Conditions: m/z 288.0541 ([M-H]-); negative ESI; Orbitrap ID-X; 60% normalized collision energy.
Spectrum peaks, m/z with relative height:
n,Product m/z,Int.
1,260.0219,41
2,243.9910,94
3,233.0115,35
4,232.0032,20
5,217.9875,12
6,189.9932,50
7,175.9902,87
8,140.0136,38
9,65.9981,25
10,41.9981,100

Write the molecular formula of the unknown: C14H12ClN3O2
Q: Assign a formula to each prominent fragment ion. 260.0219 C12H7ClN3O2-, 243.9910 C11H3ClN3O2-, 233.0115 C11H6ClN2O2-, 189.9932 C9H3ClN2O-, 41.9981 CNO-
What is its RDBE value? 10
Structure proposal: c1cc(Cl)cc2c1oc1c(=O)nc(C3CCCN3)[nH]c12
Record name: 8-chloro-2-[(2S)-pyrrolidin-2-yl]-[1]benzofuro[3,2-d]pyrimidin-4-ol
